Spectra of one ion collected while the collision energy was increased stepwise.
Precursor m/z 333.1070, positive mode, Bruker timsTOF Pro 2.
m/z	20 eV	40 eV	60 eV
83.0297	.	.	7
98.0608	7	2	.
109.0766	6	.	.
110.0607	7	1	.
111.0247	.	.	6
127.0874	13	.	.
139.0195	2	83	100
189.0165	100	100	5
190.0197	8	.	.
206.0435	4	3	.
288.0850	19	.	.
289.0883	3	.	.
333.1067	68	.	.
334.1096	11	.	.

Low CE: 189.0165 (C8H4F3O2+) most intense. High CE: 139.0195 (C7H4FO2+) most intense.
What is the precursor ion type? [M+H]+
Propose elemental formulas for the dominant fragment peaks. 288.0850 C13H13F3NO3+, 189.0165 C8H4F3O2+, 139.0195 C7H4FO2+, 127.0874 C6H11N2O+
Best-fit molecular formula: C14H15F3N2O4
Identity: 1-[4-(difluoromethoxy)-2-fluorobenzoyl]-4-hydroxypiperidine-4-carboxamide
Give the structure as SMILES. c1c(OC(F)F)ccc(C(=O)N2CCC(O)(C(N)=O)CC2)c1F
